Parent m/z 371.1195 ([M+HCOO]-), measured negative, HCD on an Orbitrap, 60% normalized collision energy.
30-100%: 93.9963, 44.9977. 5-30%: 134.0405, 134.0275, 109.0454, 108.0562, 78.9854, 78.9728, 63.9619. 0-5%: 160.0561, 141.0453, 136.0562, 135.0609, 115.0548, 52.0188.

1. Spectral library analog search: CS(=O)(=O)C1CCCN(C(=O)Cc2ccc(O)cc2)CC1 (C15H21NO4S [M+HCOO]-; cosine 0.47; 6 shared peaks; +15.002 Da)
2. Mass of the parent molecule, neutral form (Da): 326.1213
3. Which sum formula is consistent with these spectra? C14H19FN4O2S
4. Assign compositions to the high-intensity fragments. 134.0275 C4H8NO2S-, 109.0454 C7H6F-, 108.0562 C5H6N3-, 93.9963 CH4NO2S-, 78.9854 CH3O2S-, 78.9728 HNO2S-, 63.9619 O2S-
5. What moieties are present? sulfonamide; benzene ring; aryl fluoride
6. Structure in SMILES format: n1nc(C(C)(C)NS(C)(=O)=O)cn1Cc1ccc(F)cc1C
